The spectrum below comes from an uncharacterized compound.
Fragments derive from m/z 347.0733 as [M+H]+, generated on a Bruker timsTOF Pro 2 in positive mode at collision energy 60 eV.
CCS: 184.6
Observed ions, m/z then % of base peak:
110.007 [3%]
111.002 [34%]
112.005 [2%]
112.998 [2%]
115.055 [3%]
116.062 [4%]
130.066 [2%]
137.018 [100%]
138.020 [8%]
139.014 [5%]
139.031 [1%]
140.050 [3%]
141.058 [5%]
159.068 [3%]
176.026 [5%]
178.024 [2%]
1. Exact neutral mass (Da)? 346.0655
2. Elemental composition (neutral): C16H15ClN4OS
3. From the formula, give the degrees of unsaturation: 11
4. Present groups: urea; benzene ring; imidazole; thiazole; aryl chloride
5. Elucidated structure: O=C(NCc1cn2ccsc2n1)N1CCc2ccc(Cl)cc2C1
